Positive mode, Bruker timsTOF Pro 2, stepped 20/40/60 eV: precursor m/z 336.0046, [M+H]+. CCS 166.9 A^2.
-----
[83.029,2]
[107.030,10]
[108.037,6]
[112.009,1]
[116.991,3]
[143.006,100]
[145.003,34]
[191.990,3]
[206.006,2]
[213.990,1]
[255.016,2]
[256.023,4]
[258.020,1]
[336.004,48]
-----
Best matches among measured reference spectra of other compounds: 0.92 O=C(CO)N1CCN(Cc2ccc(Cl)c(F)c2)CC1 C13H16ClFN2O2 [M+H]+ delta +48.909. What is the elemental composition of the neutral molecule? C11H11ClFN3O2S2. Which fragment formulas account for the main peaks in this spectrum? 191.990 C4H6N3O2S2+, 143.006 C7H5ClF+, 108.037 C7H5F+, 107.030 C7H4F+. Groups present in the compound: sulfonamide; benzene ring; thiazole; aryl fluoride; aryl chloride. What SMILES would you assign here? C(c1c(F)cccc1Cl)N(C)c1ncc(S(N)(=O)=O)s1.
